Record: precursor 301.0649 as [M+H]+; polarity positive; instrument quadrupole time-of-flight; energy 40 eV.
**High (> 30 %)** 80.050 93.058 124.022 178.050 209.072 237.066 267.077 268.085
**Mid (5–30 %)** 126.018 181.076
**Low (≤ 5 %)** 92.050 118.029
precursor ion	C15H13N2O3S+
formula	C15H12N2O3S
smiles	COC(=O)c1ccc2nc(SCc3ccncc3)oc2c1
